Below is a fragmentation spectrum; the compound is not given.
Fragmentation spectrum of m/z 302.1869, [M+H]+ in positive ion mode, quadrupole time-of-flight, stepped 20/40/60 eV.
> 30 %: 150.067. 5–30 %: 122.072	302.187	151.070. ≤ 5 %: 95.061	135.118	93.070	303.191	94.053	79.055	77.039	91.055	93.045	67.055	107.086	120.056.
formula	C17H23N3O2
smiles	O=C1CN(C(=O)CCCC2CCCCC2)c2ccncc2N1
